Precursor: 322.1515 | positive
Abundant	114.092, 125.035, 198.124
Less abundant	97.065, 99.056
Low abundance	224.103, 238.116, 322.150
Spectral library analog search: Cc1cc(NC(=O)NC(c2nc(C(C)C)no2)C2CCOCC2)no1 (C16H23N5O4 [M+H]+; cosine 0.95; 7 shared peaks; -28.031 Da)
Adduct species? [M+H]+
So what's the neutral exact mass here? 321.1437
Possible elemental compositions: C14H19N5O4 (+1.6 ppm), C10H23F3N3O3P (+4.1 ppm), C14H22ClF2N3O (+7.1 ppm); 29 CHNOPSFCl formulas within 10 ppm
Determine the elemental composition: C14H19N5O4
How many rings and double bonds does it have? 8
Which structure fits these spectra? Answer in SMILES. C1CC(C(NC(=O)Nc2cc(C)on2)c2nc(C)no2)CCO1
MS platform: Bruker timsTOF Pro 2
Collision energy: 20 eV
CCS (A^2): 175.3
